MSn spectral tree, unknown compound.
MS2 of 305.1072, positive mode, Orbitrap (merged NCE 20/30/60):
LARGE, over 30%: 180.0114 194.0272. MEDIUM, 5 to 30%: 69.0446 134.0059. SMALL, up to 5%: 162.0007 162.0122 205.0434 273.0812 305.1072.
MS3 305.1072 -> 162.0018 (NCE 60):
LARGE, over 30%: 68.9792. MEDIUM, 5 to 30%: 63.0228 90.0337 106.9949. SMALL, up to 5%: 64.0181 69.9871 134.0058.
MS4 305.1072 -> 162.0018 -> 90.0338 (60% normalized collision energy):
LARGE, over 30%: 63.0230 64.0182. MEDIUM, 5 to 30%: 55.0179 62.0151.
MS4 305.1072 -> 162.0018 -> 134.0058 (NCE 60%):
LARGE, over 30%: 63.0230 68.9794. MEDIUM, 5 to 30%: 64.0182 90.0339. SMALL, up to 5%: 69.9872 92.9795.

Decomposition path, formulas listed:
C14H17N4O2S+ -(C6H13N3O)-> C8H4NOS+ -(CO)-> C7H4NS+
Question: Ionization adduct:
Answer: [M+H]+
Question: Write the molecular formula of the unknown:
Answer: C14H16N4O2S
Question: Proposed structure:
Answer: COC(=O)c1cc2cc(CNCCn3ccnc3)sc2[nH]1
